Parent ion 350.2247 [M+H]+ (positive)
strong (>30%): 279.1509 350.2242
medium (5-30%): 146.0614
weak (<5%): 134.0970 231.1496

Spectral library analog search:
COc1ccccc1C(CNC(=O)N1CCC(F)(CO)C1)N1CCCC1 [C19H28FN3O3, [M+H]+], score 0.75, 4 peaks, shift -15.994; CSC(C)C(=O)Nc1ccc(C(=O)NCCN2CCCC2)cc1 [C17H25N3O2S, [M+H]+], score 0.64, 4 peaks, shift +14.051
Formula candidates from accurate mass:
C19H28FN3O2 (+2.5 ppm), C14H29ClFN7 (+4.9 ppm), C14H31N5O3S (+7.6 ppm), C17H36NO2PS (-8.6 ppm); 22 CHNOPSFCl formulas within 10 ppm
Neutral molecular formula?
C19H28FN3O2
Canonical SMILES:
Cc1ccc(C(CNC(=O)N2CCC(F)(CO)C2)N2CCCC2)cc1
What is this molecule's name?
3-fluoro-3-(hydroxymethyl)-N-[2-(4-methylphenyl)-2-(pyrrolidin-1-yl)ethyl]pyrrolidine-1-carboxamide
Which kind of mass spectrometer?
Bruker timsTOF Pro 2
Collision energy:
20 eV
Collision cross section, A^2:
188.7
